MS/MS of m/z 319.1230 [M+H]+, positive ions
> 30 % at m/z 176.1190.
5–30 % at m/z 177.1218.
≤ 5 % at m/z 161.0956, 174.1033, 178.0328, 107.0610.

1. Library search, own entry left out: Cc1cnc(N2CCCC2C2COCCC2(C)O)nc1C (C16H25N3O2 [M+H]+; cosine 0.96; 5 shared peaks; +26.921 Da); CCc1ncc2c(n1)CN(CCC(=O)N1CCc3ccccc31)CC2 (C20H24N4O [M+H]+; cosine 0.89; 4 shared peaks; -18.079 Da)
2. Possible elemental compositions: C15H18N4O2S (+2.1 ppm), C20H15FN2O (-3.5 ppm), C12H14N8O3 (-9.9 ppm); 59 CHNOPSFCl formulas within 10 ppm
3. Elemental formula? C15H18N4O2S
4. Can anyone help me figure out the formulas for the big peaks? 176.1190 C10H14N3+
5. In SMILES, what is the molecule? Cc1cnc(N2CCCC2c2nc(C(=O)O)c(C)s2)nc1C
6. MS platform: Bruker timsTOF Pro 2
7. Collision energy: 40 eV
8. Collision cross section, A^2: 169.7
